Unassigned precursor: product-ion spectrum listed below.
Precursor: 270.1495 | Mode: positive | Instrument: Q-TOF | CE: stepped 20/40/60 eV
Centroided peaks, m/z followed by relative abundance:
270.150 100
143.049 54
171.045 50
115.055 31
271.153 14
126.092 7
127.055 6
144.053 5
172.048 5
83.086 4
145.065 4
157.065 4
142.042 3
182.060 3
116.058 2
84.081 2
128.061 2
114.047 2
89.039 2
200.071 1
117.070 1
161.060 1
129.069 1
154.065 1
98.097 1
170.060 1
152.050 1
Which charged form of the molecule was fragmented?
[M+H]+
Monoisotopic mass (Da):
269.1416
Proposed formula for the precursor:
C17H20NO2+
Product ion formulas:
171.045 C11H7O2+; 157.065 C11H9O+; 145.065 C10H9O+; 143.049 C10H7O+; 127.055 C10H7+; 126.092 C7H12NO+; 115.055 C9H7+; 83.086 C6H11+
What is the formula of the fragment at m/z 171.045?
C11H7O2+
Fragment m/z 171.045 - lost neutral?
C6H13N
Formula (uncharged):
C17H19NO2
Sum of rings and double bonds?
9
Substructure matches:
amide, phenol, benzene ring, pyrrolidine
Structure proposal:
CC1CCN(C(=O)c2cccc3cc(O)ccc23)C1C
